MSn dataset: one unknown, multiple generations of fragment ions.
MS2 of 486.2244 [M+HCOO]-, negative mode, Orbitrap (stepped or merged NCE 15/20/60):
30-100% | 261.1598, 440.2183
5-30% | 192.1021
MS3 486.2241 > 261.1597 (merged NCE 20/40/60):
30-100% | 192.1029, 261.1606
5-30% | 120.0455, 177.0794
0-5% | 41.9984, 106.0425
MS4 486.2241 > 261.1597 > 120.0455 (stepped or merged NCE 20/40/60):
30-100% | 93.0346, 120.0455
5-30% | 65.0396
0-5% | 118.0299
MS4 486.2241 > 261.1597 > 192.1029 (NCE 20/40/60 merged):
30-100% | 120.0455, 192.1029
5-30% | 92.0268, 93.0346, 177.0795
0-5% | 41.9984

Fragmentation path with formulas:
C25H32N3O7- -(C10H11NO5)-> C15H21N2O2- -(C8H15NO)-> C7H6NO-
C25H32N3O7- -(C10H11NO5)-> C15H21N2O2- -(C4H7N)-> C11H14NO2-
Question: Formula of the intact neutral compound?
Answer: C24H31N3O5
Question: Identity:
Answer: N1-(3,5-DIMETHOXYPHENYL)-N3-[(3-METHOXYPHENYL)METHYL]-3-METHYLPIPERIDINE-1,3-DICARBOXAMIDE
Question: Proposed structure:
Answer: COc1cccc(CNC(=O)C2(C)CCCN(C(=O)Nc3cc(OC)cc(OC)c3)C2)c1
